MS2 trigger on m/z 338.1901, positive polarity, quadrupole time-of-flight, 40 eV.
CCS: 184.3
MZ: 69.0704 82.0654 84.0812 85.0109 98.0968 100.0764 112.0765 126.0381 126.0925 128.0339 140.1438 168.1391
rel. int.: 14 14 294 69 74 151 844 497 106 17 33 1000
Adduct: [M+H]+
Precursor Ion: C17H28N3O2S+
Formula: C17H27N3O2S
Rdbe: 6
Groups: amide; lactam; thiazole
Name: N-[(2,4-dimethyl-1,3-thiazol-5-yl)methyl]-4-methyl-2-(2-oxopiperidin-1-yl)pentanamide
Smiles: C1CCC(=O)N(C(CC(C)C)C(=O)NCc2sc(C)nc2C)C1
